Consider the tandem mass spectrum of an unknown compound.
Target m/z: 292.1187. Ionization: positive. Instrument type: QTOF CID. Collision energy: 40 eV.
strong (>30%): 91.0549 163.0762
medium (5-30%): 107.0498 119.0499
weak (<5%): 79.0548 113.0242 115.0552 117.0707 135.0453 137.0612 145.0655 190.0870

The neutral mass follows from [M+H]+ as 292.1187 - 1.0073 = 291.1114 Da.
Formula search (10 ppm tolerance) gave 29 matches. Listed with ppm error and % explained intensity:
C15H17NO5 +2.6 ppm, 100%
C9H18N5O4P +6.1 ppm, 99%
C8H14FN7O4 +7.9 ppm, 100%
Candidate C15H17NO5 preferred (+2.6 ppm, RDBE 8); candidates such as C8H14FN7O4 achieve the same coverage only with more heteroatom kinds.
Formulas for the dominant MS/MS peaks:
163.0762 C10H11O2+, loss of C5H7NO3
119.0499 C8H7O+, loss of C7H11NO4
117.0707 C9H9+, loss of C6H9NO5
107.0498 C7H7O+, loss of C8H11NO4; hydroxybenzyl
91.0549 C7H7+, loss of C8H11NO5; benzyl/tropylium
The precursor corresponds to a C15H17NO5 species with structure O=C(O)C1CC1C(=O)NCCc1ccc2c(c1)OCCO2.
